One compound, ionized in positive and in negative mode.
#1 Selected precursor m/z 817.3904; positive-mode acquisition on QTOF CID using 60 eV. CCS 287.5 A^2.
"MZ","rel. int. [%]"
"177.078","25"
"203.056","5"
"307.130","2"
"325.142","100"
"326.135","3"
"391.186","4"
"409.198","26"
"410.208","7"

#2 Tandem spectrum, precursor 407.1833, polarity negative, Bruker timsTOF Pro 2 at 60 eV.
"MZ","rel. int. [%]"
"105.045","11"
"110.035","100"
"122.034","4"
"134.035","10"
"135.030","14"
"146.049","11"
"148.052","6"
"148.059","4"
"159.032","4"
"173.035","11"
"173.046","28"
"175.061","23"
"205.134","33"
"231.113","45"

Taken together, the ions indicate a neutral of 408.1916 from 817.3904 as [2M+H]+; 408.1906 from 407.1833 as [M-H]-.
Anyone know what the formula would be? C21H24N6O3
Give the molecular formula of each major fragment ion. from the [M-H]- precursor, 231.113 C13H15N2O2-, 205.134 C12H17N2O-, 175.061 C8H7N4O-, 173.046 C8H5N4O-, 173.035 C9H5N2O2-
Propose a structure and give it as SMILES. Cc1ccc(NC(=O)C(C)(C)C)cc1NC(=O)c1cnn(-c2ccc(=O)[nH]n2)c1C
